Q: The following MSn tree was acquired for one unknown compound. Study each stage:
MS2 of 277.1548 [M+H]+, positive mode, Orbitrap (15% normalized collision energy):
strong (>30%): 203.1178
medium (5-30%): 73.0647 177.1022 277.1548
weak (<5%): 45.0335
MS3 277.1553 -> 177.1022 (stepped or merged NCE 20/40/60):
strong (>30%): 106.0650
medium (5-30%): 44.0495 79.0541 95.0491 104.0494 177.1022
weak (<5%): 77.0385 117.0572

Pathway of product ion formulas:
C15H21N2O3+ -(C5H8O2)-> C10H13N2O+
Question: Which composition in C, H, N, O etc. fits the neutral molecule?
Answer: C15H20N2O3
Question: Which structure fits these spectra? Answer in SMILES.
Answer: CCOC(C)C(=O)NC1CCN(c2ccccc2)C1=O
